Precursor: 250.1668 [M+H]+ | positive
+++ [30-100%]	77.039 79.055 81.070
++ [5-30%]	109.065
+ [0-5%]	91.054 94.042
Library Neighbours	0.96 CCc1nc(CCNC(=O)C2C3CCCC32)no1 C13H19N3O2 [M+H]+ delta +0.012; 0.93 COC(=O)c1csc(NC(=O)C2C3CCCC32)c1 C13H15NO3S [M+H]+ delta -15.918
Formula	C12H19N5O
Fragments	109.065 C7H9O+, 91.054 C7H7+, 81.070 C6H9+, 79.055 C6H7+, 77.039 C6H5+
Rdbe	6
Groups	amide
Smiles	CCCC(NC(=O)C1C2CCCC21)c1nnn[nH]1
Instrument	Bruker timsTOF Pro 2
Collision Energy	60 eV
Ccs	162.1
